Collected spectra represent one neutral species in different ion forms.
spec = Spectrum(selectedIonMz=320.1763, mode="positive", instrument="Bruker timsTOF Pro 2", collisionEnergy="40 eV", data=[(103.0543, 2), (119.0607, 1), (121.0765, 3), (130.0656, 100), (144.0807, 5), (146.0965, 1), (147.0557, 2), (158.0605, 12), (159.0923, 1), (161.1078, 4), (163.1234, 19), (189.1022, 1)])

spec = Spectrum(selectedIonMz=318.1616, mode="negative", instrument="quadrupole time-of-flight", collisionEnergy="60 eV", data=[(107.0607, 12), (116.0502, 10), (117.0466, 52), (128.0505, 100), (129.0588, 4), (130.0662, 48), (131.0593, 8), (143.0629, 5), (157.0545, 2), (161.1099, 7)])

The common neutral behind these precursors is 319.1690 from 320.1763 as [M+H]+; 319.1689 from 318.1616 as [M-H]-.
formula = C20H21N3O
fragments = from the [M-H]- precursor, 130.0662 C9H8N-; 128.0505 C9H6N-; 117.0466 C7H5N2-; 116.0502 C8H6N-; 107.0607 C6H7N2-
smiles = O=C(Cc1c[nH]c2ccccc12)Nc1ccccc1N1CCCC1
